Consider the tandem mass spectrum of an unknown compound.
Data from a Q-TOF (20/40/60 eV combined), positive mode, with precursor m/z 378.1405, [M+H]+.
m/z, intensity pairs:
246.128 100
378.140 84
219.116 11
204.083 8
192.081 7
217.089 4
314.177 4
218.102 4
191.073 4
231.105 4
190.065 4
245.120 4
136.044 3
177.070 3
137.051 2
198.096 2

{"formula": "C17H20FN5O2S", "smiles": "N#CCCCS(=O)(=O)Nc1ccc(F)c(-c2nnc3n2CCCCC3)c1"}
